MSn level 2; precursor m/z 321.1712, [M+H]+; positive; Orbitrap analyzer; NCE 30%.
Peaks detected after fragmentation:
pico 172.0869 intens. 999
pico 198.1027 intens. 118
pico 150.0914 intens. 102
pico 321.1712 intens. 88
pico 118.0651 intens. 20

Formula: C19H20N4O
Smiles: COc1ccccc1N1CCN(c2cnc3ccccc3n2)CC1
Name: 2-[4-(2-methoxyphenyl)piperazin-1-yl]quinoxaline
